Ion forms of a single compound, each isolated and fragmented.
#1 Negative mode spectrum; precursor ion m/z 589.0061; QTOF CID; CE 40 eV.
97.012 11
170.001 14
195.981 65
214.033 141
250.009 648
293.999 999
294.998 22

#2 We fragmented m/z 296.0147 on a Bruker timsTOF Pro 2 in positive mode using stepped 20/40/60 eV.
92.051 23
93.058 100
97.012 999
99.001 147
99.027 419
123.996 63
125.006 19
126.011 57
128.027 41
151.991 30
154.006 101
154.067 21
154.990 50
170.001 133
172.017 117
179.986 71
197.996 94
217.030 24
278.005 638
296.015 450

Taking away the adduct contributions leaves 295.0067 from 589.0061 as [2M-H]-, 295.0074 from 296.0147 as [M+H]+.
{"formula": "C13H10ClNO3S", "fragments": "from the [M+H]+ precursor, 278.005 C13H9ClNO2S+, 172.017 C7H7ClNO2+, 170.001 C7H5ClNO2+, 99.027 C5H7S+, 97.012 C5H5S+", "smiles": "O=C(Cc1cccs1)Nc1cc(Cl)cc(C(=O)O)c1"}
